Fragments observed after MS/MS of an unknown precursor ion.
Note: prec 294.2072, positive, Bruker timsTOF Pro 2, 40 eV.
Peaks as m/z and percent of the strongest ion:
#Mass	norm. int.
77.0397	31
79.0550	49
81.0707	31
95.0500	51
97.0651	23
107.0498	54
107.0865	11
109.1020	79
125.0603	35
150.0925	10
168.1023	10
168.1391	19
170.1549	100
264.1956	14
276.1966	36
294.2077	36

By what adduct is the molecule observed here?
[M+H]+
Suggest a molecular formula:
C17H27NO3
Chemical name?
4-{5-oxaspiro[2.4]heptane-1-carbonyl}-1-oxa-4-azaspiro[5.6]dodecane
Write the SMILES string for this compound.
O=C(C1CC12CCOC2)N1CCOC2(CCCCCC2)C1
